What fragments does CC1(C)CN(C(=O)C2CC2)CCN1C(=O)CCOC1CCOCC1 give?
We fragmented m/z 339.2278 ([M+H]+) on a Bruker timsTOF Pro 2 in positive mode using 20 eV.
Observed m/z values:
(116.0692, 3) "C5H10NO2+"
(140.1074, 12) "C8H14NO+"
(165.1392, 4) "C10H17N2+"
(166.1229, 26) "C10H16NO+"
(169.1337, 9) "C9H17N2O+"
(181.1336, 3) "C10H17N2O+"
(183.1497, 10) "C10H19N2O+"
(187.1442, 7) "C9H19N2O2+"
(199.1442, 5) "C10H19N2O2+"
(200.1284, 18) "C10H18NO3+"
(237.1609, 5) "C13H21N2O2+"
(253.1919, 44) "C14H25N2O2+"
(255.1705, 22) "C13H23N2O3+"
(267.1710, 25) "C14H23N2O3+"
(271.2025, 25) "C14H27N2O3+"
(339.2289, 100) "C18H31N2O4+"
